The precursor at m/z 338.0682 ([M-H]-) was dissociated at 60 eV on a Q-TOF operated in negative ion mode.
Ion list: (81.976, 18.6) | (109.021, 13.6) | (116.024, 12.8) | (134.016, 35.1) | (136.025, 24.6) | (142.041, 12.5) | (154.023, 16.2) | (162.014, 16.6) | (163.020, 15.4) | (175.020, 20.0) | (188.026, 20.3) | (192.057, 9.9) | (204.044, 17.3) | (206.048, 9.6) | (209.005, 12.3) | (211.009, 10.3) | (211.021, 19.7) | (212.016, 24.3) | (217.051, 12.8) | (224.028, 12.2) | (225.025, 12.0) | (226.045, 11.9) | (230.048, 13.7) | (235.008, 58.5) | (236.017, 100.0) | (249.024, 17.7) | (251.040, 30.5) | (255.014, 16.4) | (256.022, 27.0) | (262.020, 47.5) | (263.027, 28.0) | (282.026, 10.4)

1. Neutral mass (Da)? 339.0766
2. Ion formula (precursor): C14H11F3N5S-
3. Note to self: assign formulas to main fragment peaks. 251.040 C13H7N4S-, 235.008 C12H3N4S-, 134.016 C6HFN3-
4. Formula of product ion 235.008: C12H3N4S-
5. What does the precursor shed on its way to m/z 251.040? CH4F3N
6. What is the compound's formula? C14H12F3N5S
7. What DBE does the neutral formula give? 10
8. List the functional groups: thiophene, pyrimidine, trifluoromethyl
9. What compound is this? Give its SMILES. c1(C(F)(F)F)cnc(CNc2ncnc3sc(CC)cc23)nc1
10. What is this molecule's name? 6-ethyl-N-{[5-(trifluoromethyl)pyrimidin-2-yl]methyl}thieno[2,3-d]pyrimidin-4-amine
